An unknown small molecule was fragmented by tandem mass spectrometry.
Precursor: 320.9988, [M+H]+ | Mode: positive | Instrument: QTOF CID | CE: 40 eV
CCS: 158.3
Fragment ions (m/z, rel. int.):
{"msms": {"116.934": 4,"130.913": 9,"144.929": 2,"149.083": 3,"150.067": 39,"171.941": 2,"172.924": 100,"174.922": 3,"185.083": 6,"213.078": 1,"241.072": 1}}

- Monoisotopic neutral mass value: 319.9909
- Report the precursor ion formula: C12H10BrN4O2+
- Give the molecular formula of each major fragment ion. 185.083 C10H9N4+; 172.924 C5H2BrO2+; 149.083 C7H9N4+; 116.934 C3H2Br+
- What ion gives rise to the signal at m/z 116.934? C3H2Br+
- What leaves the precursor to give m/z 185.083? C2HBrO2
- Assigned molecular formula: C12H9BrN4O2
- In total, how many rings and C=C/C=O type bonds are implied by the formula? 10
- Substructure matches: pyridine, furan, pyrazole, aryl bromide
- Predicted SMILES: Cn1[nH]cc2c(=NC(=O)c3ccoc3Br)ccnc1-2
